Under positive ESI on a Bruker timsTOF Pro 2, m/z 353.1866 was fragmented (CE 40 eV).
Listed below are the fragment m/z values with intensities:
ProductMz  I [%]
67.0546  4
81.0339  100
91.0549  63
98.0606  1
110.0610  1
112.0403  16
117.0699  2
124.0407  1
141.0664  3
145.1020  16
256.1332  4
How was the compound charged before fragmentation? [M+H]+. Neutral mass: 352.1787. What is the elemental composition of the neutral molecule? C21H24N2O3. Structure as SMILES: O=C(NCC1(c2ccccc2)CCC1)C1CC(=O)N(Cc2ccco2)C1. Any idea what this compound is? 1-[(furan-2-yl)methyl]-5-oxo-N-[(1-phenylcyclobutyl)methyl]pyrrolidine-3-carboxamide.
